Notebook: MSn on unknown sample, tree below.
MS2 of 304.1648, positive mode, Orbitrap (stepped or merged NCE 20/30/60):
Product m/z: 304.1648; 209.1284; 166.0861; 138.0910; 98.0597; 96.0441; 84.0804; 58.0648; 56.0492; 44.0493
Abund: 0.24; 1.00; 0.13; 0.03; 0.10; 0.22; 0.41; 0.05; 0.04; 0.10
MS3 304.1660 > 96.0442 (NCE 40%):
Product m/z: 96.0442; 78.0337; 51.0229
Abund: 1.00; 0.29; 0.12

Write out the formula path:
C16H22N3O3+ -(C11H16N2O2)-> C5H6NO+
- Which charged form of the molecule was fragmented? [M+H]+
- Molecular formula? C16H21N3O3
- 2D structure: CN1CC(C(=O)N2CCC(Oc3ccccn3)CC2)CC1=O
